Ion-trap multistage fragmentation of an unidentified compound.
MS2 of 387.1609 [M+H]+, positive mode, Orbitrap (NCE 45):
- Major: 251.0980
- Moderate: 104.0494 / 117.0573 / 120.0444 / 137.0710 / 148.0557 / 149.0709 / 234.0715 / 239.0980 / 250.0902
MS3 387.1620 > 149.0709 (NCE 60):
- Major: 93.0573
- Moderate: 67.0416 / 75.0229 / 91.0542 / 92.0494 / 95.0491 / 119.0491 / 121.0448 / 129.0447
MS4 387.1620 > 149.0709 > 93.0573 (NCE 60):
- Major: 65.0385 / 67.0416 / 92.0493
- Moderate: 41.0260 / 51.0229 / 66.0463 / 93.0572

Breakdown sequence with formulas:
C23H20FN4O+ -(C15H11FN2)-> C8H9N2O+ -(C2H2NO)-> C6H7N+
1. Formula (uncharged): C23H19FN4O
2. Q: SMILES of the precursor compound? O=C(Cc1cccnc1)NCc1cn(-c2ccccc2)nc1-c1ccc(F)cc1
